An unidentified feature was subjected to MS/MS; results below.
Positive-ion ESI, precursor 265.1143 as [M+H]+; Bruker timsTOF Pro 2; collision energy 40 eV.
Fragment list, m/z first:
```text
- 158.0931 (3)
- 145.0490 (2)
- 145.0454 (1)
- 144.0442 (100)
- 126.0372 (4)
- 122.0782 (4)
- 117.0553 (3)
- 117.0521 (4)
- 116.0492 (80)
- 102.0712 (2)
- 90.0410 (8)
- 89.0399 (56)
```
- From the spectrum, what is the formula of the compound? C14H14F2N2O
- Please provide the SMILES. c1(C(=O)N(CC(F)F)C2CC2)cc2ccccc2[nH]1
- Common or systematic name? N-cyclopropyl-N-(2,2-difluoroethyl)-1H-indole-2-carboxamide
